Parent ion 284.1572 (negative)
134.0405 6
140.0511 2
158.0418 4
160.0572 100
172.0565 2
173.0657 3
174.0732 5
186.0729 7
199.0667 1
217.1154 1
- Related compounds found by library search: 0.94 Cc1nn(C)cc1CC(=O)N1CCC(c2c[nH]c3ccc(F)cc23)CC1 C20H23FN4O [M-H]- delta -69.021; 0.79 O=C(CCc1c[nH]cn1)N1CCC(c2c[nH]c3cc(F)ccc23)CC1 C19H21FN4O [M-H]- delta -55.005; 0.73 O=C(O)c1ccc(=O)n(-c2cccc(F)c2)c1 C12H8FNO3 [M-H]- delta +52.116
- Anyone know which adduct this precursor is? [M-H]-
- Elemental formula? C17H20FN3
- Assign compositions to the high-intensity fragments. 186.0729 C12H9FN-; 174.0732 C11H9FN-; 160.0572 C10H7FN-; 158.0418 C10H5FN-; 134.0405 C8H5FN-
- What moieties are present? tertiary amine; nitrile; benzene ring; indole; piperidine; aryl fluoride
- Compound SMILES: N#CCCCN1CCC(c2c[nH]c3cc(F)ccc23)CC1
- MS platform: Bruker timsTOF Pro 2
- Collision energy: 60 eV
- CCS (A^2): 174.7
